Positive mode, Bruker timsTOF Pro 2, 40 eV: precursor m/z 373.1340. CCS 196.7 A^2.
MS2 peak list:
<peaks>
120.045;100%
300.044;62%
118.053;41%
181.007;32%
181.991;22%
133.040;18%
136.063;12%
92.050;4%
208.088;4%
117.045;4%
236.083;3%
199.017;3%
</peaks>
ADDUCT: [M+H]+
FORMULA: C18H20N4O3S
NAME: N-tert-butyl-4-{1H-pyrrolo[2,3-b]pyridine-3-sulfonamido}benzamide
SMILES: CC(C)(C)NC(=O)c1ccc(NS(=O)(=O)c2c[nH]c3ncccc23)cc1
